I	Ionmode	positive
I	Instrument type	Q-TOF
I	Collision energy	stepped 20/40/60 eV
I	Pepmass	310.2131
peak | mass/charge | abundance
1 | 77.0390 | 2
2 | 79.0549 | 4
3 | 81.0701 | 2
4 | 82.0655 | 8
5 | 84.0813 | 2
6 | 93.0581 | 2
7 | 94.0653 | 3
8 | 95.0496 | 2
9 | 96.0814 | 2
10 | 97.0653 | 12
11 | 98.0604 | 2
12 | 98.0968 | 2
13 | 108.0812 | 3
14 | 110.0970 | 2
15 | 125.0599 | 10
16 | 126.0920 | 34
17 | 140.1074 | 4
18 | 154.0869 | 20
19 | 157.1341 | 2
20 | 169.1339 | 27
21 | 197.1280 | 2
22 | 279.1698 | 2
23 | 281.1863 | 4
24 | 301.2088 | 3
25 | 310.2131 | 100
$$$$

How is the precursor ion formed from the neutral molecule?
[M+H]+
Elemental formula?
C16H27N3O3
Which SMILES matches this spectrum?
CC1(C)CN(C(=O)C23CNCC2CCOC3)CC2(CNC2)O1
Chemical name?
rac-8-[(3aR,7aR)-octahydropyrano[3,4-c]pyrrole-3a-carbonyl]-6,6-dimethyl-5-oxa-2,8-diazaspiro[3.5]nonane
